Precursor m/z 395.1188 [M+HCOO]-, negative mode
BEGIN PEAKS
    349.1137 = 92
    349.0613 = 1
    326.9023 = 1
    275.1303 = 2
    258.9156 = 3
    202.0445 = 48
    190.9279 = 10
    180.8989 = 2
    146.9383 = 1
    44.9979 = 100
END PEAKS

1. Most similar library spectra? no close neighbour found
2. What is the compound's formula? C19H18N4OS
3. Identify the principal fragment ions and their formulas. 349.1137 C19H17N4OS-, 202.0445 C10H8N3S-
4. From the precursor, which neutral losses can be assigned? CH2O2 (formic acid from the adduct) to 349.1137
5. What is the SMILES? Cc1ccc(CNC(=O)CSc2ccc(-c3ccncc3)nn2)cc1
6. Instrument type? Orbitrap ID-X
7. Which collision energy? NCE 15%
